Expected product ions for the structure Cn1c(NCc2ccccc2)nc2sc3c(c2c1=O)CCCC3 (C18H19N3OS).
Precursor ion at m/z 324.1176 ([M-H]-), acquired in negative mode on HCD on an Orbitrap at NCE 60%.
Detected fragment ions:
41.9980; 11 | 116.0499; 4 | 134.0061; 5 | 141.0451; 7 | 162.0373; 100 | 176.0403; 79 | 178.0322; 7 | 191.0273; 4 | 219.0587; 13 | 232.0538; 13 | 296.0852; 64 | 324.1163; 30
